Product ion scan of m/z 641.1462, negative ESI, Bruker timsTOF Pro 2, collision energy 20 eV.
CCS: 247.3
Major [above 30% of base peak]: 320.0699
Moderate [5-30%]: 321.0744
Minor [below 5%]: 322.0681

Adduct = [2M-H]-
Formula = C16H16ClNO4
Rdbe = 9
